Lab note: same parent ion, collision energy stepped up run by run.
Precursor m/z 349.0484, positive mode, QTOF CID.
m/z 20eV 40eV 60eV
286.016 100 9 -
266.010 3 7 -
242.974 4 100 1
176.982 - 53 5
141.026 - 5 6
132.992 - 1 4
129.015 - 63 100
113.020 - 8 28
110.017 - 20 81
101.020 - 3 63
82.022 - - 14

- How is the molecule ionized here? [M+NH4]+
- Product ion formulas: 286.016 C9H8F4NO3S+; 242.974 C7H3F4O3S+; 110.017 C6H3FO+
- Write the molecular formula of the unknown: C10H9F4NO5S
- Any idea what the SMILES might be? CC(NS(=O)(=O)c1c(F)cccc1OC(F)(F)F)C(=O)O
- State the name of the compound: 2-[2-fluoro-6-(trifluoromethoxy)benzenesulfonamido]propanoic acid
